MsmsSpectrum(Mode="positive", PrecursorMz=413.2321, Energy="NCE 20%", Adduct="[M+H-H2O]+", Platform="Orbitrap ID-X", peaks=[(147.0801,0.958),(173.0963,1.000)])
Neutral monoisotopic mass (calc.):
430.2355
So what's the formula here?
C25H34O6
What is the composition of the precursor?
C25H33O5+
Compound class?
Hydroxysteroids
Record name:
budesonide
Q: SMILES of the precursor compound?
CCCC1OC2CC3C4CCC5=CC(=O)C=CC5(C)C4C(O)CC3(C)C2(C(=O)CO)O1
